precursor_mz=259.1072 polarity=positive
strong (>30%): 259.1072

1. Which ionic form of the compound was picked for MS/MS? [M+H]+
2. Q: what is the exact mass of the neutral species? 258.1004
3. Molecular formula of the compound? C14H14N2O3
4. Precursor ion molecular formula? C14H15N2O3+
5. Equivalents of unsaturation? 9
6. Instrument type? Orbitrap ID-X
7. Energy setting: 20% (normalized)
